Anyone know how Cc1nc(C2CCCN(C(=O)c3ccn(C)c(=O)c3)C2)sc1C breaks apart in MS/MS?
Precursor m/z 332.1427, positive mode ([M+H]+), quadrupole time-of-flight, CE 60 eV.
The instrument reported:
Tall (over 30%) | 80.0495	108.0445	164.0532	165.0608
Medium (5 to 30%) | 67.0179	78.0341	86.0186	87.0264	126.0376	127.0444	132.0807	136.0396	140.0532	146.0965	151.0452	152.0517	166.0498	167.0650	178.0687	180.0840
CCS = 178.7
